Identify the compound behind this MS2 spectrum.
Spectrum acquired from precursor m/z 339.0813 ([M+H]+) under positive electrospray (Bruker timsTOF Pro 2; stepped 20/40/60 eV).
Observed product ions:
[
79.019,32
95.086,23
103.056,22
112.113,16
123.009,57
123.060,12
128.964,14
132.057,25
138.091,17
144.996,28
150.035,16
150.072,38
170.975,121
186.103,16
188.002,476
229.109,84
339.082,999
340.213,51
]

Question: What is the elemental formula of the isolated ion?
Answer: C15H16FN2O4S+
Question: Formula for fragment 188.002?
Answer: C6H6NO4S+
Question: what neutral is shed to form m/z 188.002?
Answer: C9H10FN
Question: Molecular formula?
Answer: C15H15FN2O4S
Question: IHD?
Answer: 9
Question: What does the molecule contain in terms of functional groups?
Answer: amide; sulfonamide; benzene ring; furan; aryl fluoride
Question: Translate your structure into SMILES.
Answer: Cc1oc(C(=O)Nc2ccc(C3CC3)c(F)c2)cc1S(N)(=O)=O
